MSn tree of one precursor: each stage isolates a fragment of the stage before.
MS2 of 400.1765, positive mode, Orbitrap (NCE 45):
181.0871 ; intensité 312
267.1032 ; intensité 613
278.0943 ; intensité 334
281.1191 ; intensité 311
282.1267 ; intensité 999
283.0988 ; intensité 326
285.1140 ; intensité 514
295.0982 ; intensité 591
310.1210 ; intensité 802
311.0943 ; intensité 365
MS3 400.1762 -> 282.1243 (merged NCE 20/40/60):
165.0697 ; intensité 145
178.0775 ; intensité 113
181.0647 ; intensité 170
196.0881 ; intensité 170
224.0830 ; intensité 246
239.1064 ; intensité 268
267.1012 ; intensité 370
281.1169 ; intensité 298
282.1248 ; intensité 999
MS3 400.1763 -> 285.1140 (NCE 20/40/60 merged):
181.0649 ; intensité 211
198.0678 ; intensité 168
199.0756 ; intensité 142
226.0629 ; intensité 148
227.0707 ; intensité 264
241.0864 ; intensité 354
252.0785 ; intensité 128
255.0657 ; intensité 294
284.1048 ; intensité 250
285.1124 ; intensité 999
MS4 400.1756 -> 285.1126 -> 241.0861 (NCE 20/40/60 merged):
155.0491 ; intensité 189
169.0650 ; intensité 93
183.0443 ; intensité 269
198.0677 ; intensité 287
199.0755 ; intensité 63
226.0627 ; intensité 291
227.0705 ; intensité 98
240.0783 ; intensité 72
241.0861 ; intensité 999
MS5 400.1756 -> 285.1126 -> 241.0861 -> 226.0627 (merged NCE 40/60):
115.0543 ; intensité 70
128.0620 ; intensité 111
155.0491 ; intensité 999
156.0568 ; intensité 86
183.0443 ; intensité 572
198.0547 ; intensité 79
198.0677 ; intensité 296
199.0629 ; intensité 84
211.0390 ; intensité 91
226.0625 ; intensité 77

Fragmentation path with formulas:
C22H26NO6+ -(C4H8NO3)-> C18H18O3+
C22H26NO6+ -(C5H9NO2)-> C17H17O4+ -(C2H4O)-> C15H13O3+ -(CH3)-> C14H10O3+
How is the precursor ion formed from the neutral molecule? [M+H]+. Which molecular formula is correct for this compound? C22H25NO6. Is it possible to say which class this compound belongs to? Hydrocarbon derivatives / Tropones. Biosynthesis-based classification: Alkaloids > Tyrosine alkaloids. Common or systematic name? colchicine. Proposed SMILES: COc1cc2c(c(OC)c1OC)-c1ccc(OC)c(=O)cc1C(NC(C)=O)CC2.
